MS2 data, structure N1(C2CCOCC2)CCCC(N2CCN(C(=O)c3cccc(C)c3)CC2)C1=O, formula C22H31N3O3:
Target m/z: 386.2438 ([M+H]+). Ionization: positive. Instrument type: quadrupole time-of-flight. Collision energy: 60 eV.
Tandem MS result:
119.050:100[C8H7O+] 91.054:95[C7H7+] 188.107:8[C12H14NO+] 110.097:6[C7H12N+] 154.124:5[C9H16NO+] 162.092:4[C10H12NO+] 65.039:3[C5H5+] 84.068:3[C4H8N2+] 257.167:2[C16H21N2O+] 70.065:2[C4H8N+] 84.081:2[C5H10N+]
Ion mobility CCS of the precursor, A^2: 205.0
